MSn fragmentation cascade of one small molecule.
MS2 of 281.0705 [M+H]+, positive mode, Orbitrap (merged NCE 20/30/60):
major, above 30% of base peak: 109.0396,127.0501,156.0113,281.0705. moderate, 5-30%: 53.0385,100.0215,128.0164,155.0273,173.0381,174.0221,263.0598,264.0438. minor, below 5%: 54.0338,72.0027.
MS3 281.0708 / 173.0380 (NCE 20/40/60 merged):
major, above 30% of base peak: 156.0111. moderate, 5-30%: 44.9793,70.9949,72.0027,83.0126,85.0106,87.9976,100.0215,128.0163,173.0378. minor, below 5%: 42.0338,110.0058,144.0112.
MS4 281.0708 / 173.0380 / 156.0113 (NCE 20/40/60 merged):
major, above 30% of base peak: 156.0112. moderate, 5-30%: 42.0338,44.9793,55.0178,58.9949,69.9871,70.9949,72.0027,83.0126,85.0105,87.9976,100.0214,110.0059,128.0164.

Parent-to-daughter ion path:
C11H13N4O3S+, minus C5H4N2O gives C6H9N2O2S+, minus H3N gives C6H6NO2S+
formula	C11H12N4O3S
name	4-methyl-2-{[(5-methyl-1H-pyrazol-3-yl)formamido]methyl}-1,3-thiazole-5-carboxylic acid
smiles	Cc1cc(C(=O)NCc2nc(C)c(C(=O)O)s2)n[nH]1
